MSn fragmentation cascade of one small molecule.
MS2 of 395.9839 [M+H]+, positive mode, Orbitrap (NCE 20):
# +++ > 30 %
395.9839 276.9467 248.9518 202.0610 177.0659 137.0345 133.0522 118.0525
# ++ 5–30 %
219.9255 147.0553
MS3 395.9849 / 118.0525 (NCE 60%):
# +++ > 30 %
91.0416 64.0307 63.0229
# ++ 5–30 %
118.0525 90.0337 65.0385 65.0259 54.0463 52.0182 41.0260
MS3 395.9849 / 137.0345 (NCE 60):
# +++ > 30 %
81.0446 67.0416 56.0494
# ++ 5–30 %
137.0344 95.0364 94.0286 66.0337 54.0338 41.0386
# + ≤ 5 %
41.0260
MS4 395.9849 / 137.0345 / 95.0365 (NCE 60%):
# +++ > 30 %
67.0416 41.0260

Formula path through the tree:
C14H11IN3O3+, minus C8H6INO gives C6H5N2O2+, minus CNO gives C5H5NO+
{"formula": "C14H10IN3O3", "smiles": "N#Cc1ccccc1OCC(=O)NN=Cc1ccc(I)o1", "name": "2-(2-cyanophenoxy)-N'-[(5-iodo-2-furyl)methylene]acetohydrazide"}
